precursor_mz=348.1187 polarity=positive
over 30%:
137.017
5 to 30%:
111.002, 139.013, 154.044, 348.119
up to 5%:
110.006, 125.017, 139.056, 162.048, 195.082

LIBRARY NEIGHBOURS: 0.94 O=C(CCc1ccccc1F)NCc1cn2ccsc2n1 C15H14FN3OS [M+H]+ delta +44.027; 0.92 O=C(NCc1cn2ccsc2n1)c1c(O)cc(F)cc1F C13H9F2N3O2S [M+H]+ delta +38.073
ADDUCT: [M+H]+
NEUTRAL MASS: 347.1104
FORMULA: C17H18FN3O2S
FRAGMENTS: 154.044 C6H8N3S+, 139.056 C8H8FO+, 137.017 C6H5N2S+
NAME: 4-(3-fluoro-4-methoxyphenyl)-N-({imidazo[2,1-b][1,3]thiazol-6-yl}methyl)butanamide
SMILES: C(CC(=O)NCc1cn2ccsc2n1)Cc1ccc(OC)c(F)c1
INSTRUMENT: Bruker timsTOF Pro 2
COLLISION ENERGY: stepped 20/40/60 eV
CCS: 167.3
